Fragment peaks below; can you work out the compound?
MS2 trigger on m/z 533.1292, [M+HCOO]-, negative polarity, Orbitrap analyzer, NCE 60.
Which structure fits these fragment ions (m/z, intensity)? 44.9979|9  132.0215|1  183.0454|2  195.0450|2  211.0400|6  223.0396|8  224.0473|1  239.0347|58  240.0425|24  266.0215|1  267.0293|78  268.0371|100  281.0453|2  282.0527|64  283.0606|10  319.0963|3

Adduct [M+HCOO]- -> M = 533.1292 - 44.9982 = 488.1310 Da
Q: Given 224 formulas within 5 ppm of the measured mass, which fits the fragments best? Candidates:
C29H26ClO3P +0.4 ppm, 100%
C23H19F3N4O5 +0.5 ppm, 100%
C24H23F2N2O5P -0.5 ppm, 100%
C20H24Cl2F2N6O2 +0.8 ppm, 100%
C24H24O11 -1.8 ppm, 100%
Equal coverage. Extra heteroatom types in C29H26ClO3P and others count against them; C24H24O11 stands (-1.8 ppm, RDBE 13).
The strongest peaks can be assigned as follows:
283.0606 C16H11O5-, loss of C9H14O8
282.0527 C16H10O5-, loss of C9H15O8
268.0371 C15H8O5-, loss of C10H17O8
267.0293 C15H7O5-, loss of C10H18O8
240.0425 C14H8O4-, loss of C11H17O9
239.0347 C14H7O4-, loss of C11H18O9
44.9979 CHO2-, loss of C24H24O11
Suggested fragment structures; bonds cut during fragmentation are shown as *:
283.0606 *Oc1cc2occ(-c3ccc(O)cc3)c(=O)c2cc1OC
282.0527 *Oc1cc2occ(-c3ccc(O)cc3)c(=O)c2cc1OC
268.0371 *Oc1cc2occ(-c3ccc(O)cc3)c(=O)c2cc1O*
267.0293 *Oc1cc2occ(-c3ccc(O)cc3)c(=O)c2cc1O*
Most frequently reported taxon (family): Fabaceae
Output: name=6''-O-ACETYLGLYCITIN; formula=C24H24O11; smiles=COc1cc2c(=O)c(-c3ccc(O)cc3)coc2cc1OC1OC(COC(C)=O)C(O)C(O)C1O
